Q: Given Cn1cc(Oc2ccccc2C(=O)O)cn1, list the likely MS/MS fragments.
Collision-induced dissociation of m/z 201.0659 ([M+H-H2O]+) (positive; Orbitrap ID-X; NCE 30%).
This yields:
* 99.055 -> 6 C4H7N2O+
* 121.028 -> 5 C7H5O2+
* 146.060 -> 8
* 147.044 -> 7
* 160.039 -> 6
* 174.055 -> 37
* 201.066 -> 100 C11H9N2O2+
